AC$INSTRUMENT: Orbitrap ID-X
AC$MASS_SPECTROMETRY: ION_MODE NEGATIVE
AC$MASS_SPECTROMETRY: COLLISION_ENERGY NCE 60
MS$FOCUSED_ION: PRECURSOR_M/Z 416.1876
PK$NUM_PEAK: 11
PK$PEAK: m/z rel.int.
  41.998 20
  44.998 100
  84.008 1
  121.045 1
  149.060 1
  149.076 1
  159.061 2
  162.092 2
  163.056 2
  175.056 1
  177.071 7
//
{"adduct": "[M+HCOO]-", "formula": "C22H26FNO3", "precursor_ion": "C23H27FNO5-", "smiles": "Cc1cc(C)cc(C(O)CNC(=O)C2(c3ccc(F)cc3)CCOCC2)c1"}
